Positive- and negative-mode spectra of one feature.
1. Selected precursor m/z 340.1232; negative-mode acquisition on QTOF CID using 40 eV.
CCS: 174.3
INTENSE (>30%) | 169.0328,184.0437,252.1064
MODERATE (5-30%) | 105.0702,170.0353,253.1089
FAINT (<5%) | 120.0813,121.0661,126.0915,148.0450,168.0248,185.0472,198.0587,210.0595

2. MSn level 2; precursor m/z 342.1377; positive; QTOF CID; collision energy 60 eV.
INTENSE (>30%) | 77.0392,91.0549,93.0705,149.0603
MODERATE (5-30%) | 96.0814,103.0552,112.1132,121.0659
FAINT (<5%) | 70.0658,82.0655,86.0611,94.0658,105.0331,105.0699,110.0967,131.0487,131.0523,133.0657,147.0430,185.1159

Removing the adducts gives 341.1305 from 340.1232 as [M-H]-; 341.1304 from 342.1377 as [M+H]+.
1. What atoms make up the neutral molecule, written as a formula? C16H23NO5S
2. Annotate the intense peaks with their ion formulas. from the [M-H]- precursor, 252.1064 C13H18NO2S-; 184.0437 C8H10NO2S-; 169.0328 C8H9O2S-; 168.0248 C8H8O2S-; 105.0702 C8H9-
3. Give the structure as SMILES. Cc1cc(S(=O)(=O)N2CCCC(C(C)O)C2)cc(C(=O)O)c1C
